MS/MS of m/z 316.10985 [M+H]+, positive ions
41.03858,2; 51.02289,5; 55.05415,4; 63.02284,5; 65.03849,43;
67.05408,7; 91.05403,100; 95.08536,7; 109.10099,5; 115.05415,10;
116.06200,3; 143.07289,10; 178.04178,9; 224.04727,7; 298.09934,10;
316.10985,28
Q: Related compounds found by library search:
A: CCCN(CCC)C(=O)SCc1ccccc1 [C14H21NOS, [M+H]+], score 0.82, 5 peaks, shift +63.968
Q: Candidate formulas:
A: C18H18ClNO2 (-0.1 ppm), C11H17F4N3OS (-0.9 ppm), C10H20Cl2FN5O (-1.0 ppm), C10H22ClN3O4S (+2.0 ppm), C11H18ClN7S (-2.3 ppm); 24 CHNOPSFCl formulas within 5 ppm
Q: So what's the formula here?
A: C18H18ClNO2
Q: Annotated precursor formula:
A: C18H19ClNO2+
Q: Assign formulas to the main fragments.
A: 298.09934 C18H17ClNO+, 224.04727 C11H11ClNO2+, 178.04178 C10H9ClN+, 143.07289 C10H9N+, 115.05415 C9H7+, 91.05403 C7H7+, 55.05415 C4H7+, 51.02289 C4H3+
Q: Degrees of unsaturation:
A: 10
Q: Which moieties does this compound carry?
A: carboxylic acid, tertiary amine, benzene ring, pyrrolidine, aryl chloride
Q: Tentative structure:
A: c1cccc(CN2CC(C(=O)O)C(c3ccc(Cl)cc3)C2)c1
Q: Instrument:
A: Orbitrap ID-X, MSn scans merged into one pseudo-MS2
Q: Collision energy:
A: stepped or merged NCE 20/30/40/60
